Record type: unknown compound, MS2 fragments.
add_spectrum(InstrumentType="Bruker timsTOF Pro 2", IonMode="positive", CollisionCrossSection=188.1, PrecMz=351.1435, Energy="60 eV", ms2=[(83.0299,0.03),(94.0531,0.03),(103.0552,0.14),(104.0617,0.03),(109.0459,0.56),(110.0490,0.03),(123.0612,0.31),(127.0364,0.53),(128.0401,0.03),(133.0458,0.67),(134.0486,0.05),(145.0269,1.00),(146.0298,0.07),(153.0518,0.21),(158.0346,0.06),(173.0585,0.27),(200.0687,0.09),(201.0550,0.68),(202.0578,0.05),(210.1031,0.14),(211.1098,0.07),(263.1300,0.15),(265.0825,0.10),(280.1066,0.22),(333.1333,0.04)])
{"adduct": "[M+H]+", "formula": "C17H17F3N4O", "smiles": "C(F)(F)(F)C(C)c1ccc(C(=O)Nc2cc(C)n(CCC#N)n2)cc1"}
